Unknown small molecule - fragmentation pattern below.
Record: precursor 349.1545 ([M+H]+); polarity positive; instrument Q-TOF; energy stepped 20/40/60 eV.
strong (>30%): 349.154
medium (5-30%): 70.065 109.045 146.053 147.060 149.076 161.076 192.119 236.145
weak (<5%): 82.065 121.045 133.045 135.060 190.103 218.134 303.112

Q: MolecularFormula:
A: C16H20F4N2O2
Q: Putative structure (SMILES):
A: O=C(NC1CN(CCCO)CCC1c1ccc(F)cc1)C(F)(F)F
Q: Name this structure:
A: 2,2,2-trifluoro-N-[4-(4-fluorophenyl)-1-(3-hydroxypropyl)piperidin-3-yl]acetamide
